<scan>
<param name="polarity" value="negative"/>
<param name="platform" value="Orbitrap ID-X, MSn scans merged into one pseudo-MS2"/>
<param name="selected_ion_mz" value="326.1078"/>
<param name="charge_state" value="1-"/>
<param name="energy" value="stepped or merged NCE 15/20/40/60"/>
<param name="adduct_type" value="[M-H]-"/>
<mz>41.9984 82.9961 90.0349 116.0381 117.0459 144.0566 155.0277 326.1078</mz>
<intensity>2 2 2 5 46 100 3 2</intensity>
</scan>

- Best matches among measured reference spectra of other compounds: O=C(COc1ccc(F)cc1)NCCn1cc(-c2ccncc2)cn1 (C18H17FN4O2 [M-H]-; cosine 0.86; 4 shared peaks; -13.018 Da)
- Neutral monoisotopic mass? 327.1154
- Which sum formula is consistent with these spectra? C16H17N5OS
- Determine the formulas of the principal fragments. 144.0566 C8H6N3-
- What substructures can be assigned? urea, pyridine, thiophene, pyrazole
- Connectivity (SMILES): n1cc(-c2ccncc2)cn1CCNC(=O)NCc1cccs1
